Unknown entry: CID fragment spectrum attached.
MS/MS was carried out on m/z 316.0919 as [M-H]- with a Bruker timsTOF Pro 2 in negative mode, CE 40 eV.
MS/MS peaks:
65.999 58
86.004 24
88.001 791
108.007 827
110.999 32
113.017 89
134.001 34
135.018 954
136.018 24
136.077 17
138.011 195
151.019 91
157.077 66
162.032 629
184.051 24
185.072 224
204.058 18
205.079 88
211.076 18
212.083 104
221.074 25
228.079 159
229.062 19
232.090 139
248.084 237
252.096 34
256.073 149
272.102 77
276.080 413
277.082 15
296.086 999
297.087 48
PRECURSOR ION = C13H13F3N3O3-
FORMULA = C13H14F3N3O3
RDBE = 7
SMILES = O=C(c1[nH]ncc1C(F)(F)F)N1CCC2(C(=O)O)CCCC12
